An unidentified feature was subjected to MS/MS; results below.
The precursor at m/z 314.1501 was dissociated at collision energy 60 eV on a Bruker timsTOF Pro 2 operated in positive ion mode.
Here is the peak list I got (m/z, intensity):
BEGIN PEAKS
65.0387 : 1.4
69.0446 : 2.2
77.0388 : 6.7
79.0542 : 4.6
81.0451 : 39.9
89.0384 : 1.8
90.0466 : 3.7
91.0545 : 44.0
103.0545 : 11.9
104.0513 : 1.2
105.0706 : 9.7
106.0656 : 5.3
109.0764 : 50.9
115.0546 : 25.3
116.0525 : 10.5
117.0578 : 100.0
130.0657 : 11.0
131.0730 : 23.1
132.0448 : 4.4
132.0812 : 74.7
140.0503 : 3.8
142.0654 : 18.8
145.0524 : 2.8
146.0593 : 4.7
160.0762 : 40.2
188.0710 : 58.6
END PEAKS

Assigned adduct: [M+H]+. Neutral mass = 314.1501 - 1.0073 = 313.1428 Da.
Formula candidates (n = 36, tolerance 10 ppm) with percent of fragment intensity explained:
C17H19N3O3 +0.6 ppm, 97%
C12H20ClN7O +3.3 ppm, 94%
C11H20N7O2P +3.9 ppm, 97%
C10H16FN9O2 +5.5 ppm, 97%
C13H15N9O +9.2 ppm, 87%
Fragment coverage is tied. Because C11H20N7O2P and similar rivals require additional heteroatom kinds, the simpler C17H19N3O3 is chosen (+0.6 ppm; RDBE 10).
Candidate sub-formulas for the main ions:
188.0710 C11H10NO2+, loss of C6H10N2O
160.0762 C10H10NO+, loss of C7H10N2O2
132.0812 C9H10N+, loss of C8H10N2O3
131.0730 C9H9N+, loss of C8H11N2O3
117.0578 C8H7N+, loss of C9H13N2O3
115.0546 C9H7+, loss of C8H13N3O3
109.0764 C6H9N2+, loss of C11H11NO3
91.0545 C7H7+, loss of C10H13N3O3; benzyl/tropylium
81.0451 C4H5N2+, loss of C13H15NO3
Substructure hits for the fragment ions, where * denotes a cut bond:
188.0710 *C(=O)c1ccc2c(c1)CCC(=O)N2C
160.0762 *c1ccc2c(c1)CCC(=O)N2C
109.0764 *CCCn1cccn1
81.0451 *Cn1cccn1
Result: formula C17H19N3O3, SMILES CN1C(=O)CCc2cc(C(=O)OCCCn3cccn3)ccc21
